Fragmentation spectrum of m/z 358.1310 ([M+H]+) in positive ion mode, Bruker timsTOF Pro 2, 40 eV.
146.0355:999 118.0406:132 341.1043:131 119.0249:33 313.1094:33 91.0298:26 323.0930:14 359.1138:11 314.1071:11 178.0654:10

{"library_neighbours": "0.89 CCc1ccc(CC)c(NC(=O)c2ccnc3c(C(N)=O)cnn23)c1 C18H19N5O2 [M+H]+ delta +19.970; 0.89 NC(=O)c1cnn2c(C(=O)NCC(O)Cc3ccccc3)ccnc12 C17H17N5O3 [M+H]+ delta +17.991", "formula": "C20H15N5O2", "precursor_ion": "C20H16N5O2+", "smiles": "c1cccc(-c2ccccc2)c1NC(=O)c1ccnc2c(C(N)=O)cnn12"}
